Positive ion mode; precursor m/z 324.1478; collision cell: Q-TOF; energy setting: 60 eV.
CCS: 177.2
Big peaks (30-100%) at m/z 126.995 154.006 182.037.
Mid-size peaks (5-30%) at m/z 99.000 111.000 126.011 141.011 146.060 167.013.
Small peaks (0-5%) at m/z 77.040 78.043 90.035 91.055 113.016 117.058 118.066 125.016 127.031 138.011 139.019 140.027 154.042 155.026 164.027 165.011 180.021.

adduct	[M+H]+
candidate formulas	C9H21F4N5OS (+0.7 ppm), C16H22ClN3O2 (+1.5 ppm), C12H23FN3O4P (-1.5 ppm), C12H20F3N5S (+4.2 ppm), C9H18F5N5O2 (+7.6 ppm); 36 CHNOPSFCl formulas within 10 ppm
formula	C16H22ClN3O2
precursor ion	C16H23ClN3O2+
diagnostic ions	125.016 = chlorobenzyl
smiles	CC1CC(N)CCN1C(=O)CN1CCOc2ccc(Cl)cc21
